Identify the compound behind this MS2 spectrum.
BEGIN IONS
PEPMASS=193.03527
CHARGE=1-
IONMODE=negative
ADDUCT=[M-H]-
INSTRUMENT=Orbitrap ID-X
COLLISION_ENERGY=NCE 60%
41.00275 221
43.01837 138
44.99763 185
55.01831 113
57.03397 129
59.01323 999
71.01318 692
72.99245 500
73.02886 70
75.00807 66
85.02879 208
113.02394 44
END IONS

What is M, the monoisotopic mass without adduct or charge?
194.0427
Identify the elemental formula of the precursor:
C6H9O7-
Dominant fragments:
72.99245 C2HO3-; 71.01318 C3H3O2-; 59.01323 C2H3O2-
m/z 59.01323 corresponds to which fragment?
C2H3O2-
Loss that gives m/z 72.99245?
C4H8O4
Which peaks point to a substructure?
113.02394 = hexuronic-acid or hexose ring fragment, 59.01323 = acetate or sugar cross-ring ion
State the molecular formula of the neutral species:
C6H10O7
What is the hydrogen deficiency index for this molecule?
2
Predicted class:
Carbohydrates and carbohydrate conjugates
Pathway, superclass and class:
Carbohydrates > Saccharides > Monosaccharides
Substructures:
carboxylic acid, alcohol
Can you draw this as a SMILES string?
O=C(O)C1OC(O)C(O)C(O)C1O
Which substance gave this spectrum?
D-GalA
Detected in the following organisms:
Solanum lycopersicum, Eremurus turkestanicus, Eremurus roseolus and others
